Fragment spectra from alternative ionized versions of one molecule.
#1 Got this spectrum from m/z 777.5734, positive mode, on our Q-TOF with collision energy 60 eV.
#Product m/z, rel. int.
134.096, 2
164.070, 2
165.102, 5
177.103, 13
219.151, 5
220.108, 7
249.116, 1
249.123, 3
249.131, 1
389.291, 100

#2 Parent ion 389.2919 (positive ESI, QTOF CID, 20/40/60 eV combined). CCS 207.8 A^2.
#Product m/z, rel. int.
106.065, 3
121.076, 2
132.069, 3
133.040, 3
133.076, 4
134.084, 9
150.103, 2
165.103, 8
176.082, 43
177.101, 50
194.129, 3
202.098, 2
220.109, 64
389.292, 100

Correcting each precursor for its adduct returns 388.2831 from 777.5734 as [2M+H]+; 388.2846 from 389.2919 as [M+H]+.
1. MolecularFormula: C22H36N4O2
2. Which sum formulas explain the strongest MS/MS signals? from the [2M+H]+ precursor, 389.291 C22H37N4O2+; 220.108 C11H14N3O2+; 177.103 C10H13N2O+; 165.102 C9H13N2O+
3. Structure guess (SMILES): c1cc(CNC(=O)NCC2CC(C)CCC2C(C)C)cnc1N1CCOCC1
